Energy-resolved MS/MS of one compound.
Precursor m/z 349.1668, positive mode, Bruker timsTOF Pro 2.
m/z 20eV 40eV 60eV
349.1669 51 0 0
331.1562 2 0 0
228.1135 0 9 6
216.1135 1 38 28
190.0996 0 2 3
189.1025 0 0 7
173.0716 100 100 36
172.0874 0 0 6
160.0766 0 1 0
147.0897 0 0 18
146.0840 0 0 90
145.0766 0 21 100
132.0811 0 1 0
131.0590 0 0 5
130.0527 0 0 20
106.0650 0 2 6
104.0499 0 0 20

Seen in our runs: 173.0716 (C10H9N2O+) tops the low-energy scan, 145.0766 (C9H9N2+) tops the high-energy scan.
ADDUCT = [M+H]+
FORMULA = C20H20N4O2
SMILES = Cc1nc2cc(C(=O)NC3CCN(c4ccccc4)C3=O)ccc2n1C
NAME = 1,2-dimethyl-N-(2-oxo-1-phenylpyrrolidin-3-yl)-1H-1,3-benzodiazole-5-carboxamide
